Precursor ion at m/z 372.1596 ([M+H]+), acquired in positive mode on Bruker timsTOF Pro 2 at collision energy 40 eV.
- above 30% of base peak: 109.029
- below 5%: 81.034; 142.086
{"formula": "C16H25N3O5S", "rdbe": "6", "smiles": "CC1CN(S(=O)(=O)N2CCN(C(=O)c3occc3C)CC2)CC(C)O1"}
